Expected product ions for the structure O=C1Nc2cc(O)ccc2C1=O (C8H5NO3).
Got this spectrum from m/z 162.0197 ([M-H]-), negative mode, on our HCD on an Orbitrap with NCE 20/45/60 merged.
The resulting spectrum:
strong (>30%): 65.9979 162.0186
medium (5-30%): 90.0342 [C6H4N-] 134.0240
weak (<5%): 50.0031 64.0186
